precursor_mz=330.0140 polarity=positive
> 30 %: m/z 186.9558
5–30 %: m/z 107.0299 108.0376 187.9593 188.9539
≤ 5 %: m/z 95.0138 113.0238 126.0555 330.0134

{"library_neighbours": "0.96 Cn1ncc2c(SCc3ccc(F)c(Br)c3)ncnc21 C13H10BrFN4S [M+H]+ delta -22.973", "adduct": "[M+H]+", "formula": "C13H13BrFNO3", "precursor_ion": "C13H14BrFNO3+", "fragments": "186.9558 C7H5BrF+, 108.0376 C7H5F+, 107.0299 C7H4F+", "groups": "carboxylic acid; amide; benzene ring; aryl fluoride; aryl bromide", "smiles": "CN(Cc1cc(Br)ccc1F)C(=O)C1(C(=O)O)CC1", "instrument": "Bruker timsTOF Pro 2", "collision_energy": "stepped 20/40/60 eV", "ccs": "165.1"}
